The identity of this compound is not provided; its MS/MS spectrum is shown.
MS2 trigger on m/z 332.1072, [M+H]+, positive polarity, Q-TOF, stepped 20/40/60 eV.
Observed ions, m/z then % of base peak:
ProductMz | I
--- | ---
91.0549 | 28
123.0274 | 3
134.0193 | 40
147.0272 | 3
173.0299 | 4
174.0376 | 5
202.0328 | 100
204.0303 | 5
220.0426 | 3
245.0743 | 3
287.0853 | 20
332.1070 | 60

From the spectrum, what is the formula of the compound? C16H17N3O3S
Substructures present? amide, benzene ring, morpholine, thiazole
Give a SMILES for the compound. O=C(c1csc(Cc2ccccc2)n1)N1CCOC(C(N)=O)C1
